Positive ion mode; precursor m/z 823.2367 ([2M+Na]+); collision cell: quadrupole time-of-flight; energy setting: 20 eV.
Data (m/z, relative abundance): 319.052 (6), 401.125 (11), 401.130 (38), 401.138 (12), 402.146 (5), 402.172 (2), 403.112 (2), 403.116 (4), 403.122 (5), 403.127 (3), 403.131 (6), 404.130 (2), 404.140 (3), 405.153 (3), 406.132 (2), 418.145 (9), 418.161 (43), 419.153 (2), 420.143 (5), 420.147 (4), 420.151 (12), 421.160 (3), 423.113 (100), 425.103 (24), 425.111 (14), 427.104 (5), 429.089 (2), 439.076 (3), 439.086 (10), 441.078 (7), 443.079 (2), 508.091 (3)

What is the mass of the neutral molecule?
400.1224
Elemental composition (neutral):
C18H25ClN2O4S
Elemental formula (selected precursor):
C36H50Cl2N4NaO8S2+
